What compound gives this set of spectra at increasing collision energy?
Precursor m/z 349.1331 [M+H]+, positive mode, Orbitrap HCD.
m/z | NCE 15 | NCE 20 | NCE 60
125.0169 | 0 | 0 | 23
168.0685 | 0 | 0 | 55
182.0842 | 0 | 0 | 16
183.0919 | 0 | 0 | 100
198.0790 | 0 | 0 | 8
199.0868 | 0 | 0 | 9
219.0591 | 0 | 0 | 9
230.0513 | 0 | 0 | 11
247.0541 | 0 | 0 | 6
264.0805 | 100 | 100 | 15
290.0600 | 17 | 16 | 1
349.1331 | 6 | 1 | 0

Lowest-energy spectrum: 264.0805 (C12H14N3O2S+) on top. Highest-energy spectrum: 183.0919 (C12H11N2+) on top.
Q: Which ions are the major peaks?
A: 290.0600 C13H12N3O3S+; 264.0805 C12H14N3O2S+; 230.0513 C12H10N2OS+; 183.0919 C12H11N2+
Q: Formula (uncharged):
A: C16H20N4O3S
Q: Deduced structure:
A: Cc1cccc(Nc2ccncc2S(=O)(=O)NC(=O)NC(C)C)c1
Q: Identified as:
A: Torasemide
